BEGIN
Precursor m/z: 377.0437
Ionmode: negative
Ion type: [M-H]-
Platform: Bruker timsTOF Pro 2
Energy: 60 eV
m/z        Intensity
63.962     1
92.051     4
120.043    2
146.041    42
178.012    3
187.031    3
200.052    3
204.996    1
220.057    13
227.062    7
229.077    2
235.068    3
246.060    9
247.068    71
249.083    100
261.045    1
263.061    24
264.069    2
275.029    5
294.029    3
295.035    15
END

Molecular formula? C17H15FN2O3S2
Main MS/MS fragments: 295.035 C16H8FN2OS-, 146.041 C9H5FN-, 92.051 C6H6N-
Functional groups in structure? aniline nitrogen; sulfonamide; benzene ring; pyridine; aryl fluoride
Give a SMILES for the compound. c1(CS(C)=O)ccccc1NS(=O)(=O)c1ccc(F)c2ncccc12
Name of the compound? 8-fluoro-N-[2-(methanesulfinylmethyl)phenyl]quinoline-5-sulfonamide
